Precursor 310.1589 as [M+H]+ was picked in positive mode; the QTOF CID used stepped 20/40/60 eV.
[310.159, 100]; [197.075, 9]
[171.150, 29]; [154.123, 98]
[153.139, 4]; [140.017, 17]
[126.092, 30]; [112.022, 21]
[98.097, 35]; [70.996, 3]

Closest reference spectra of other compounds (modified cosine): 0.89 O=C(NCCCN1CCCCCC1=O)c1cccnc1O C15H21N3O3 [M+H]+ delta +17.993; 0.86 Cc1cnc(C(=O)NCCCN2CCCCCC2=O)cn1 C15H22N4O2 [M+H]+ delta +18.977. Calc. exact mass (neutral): 309.1511. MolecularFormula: C15H23N3O2S. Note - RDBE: 6. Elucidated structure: Cc1nc(CC(=O)NCCCN2CCCCCC2=O)cs1. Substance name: 2-(2-methyl-1,3-thiazol-4-yl)-N-[3-(2-oxoazepan-1-yl)propyl]acetamide.
